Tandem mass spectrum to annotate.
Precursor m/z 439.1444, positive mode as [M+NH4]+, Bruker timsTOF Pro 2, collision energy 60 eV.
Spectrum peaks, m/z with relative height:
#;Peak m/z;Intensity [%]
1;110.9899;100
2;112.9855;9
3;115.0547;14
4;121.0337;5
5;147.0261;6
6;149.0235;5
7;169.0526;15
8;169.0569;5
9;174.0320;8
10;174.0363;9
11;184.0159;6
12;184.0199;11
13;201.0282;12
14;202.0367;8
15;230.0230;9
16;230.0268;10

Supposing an [M+NH4]+ ion, M works out to 439.1444 - 18.0338 = 421.1106 Da.
Taking C22H19N3O4S from the 209 candidates at 10 ppm (+2.2 ppm error, RDBE 15).
Annotated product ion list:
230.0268 C12H8NO2S+, loss of C10H15N3O2
201.0282 C10H5N2O3+, loss of C12H18N2OS
184.0199 C11H6NS+, loss of C11H17N3O4
174.0363 C10H8NS+, loss of C12H15N3O4
110.9899 C5H3OS+, loss of C17H20N4O3
Compound: N-methyl-4-[3-(thiophene-2-amido)benzoyl]-3,4-dihydro-2H-1,4-benzoxazine-2-carboxamide. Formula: C22H19N3O4S. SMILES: CNC(=O)C1CN(C(=O)c2cccc(NC(=O)c3cccs3)c2)c2ccccc2O1.
